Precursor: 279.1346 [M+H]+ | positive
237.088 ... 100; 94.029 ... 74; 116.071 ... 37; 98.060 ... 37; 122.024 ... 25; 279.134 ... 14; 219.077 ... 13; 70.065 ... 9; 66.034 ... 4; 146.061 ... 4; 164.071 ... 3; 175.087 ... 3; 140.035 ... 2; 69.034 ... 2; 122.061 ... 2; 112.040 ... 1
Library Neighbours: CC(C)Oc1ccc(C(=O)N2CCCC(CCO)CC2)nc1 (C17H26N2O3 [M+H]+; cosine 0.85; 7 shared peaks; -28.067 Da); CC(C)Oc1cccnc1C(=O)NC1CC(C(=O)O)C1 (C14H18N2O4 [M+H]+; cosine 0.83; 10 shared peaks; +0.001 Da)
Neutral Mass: 278.1267
Formula: C14H18N2O4
Fragments: 237.088 C11H13N2O4+, 219.077 C11H11N2O3+, 122.024 C6H4NO2+, 116.071 C5H10NO2+, 98.060 C5H8NO+, 94.029 C5H4NO+, 70.065 C4H8N+, 66.034 C4H4N+
Neutral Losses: C3H6 (propene) to 237.088
Diagnostic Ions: 70.065 = pyrrolinium (proline/pyrrolidine immonium)
Smiles: c1cnc(C(=O)N2CCC(C(=O)O)C2)c(OC(C)C)c1
Name: 1-[3-(propan-2-yloxy)pyridine-2-carbonyl]pyrrolidine-3-carboxylic acid
Instrument: Bruker timsTOF Pro 2
Collision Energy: 20/40/60 eV combined
Ccs: 160.5
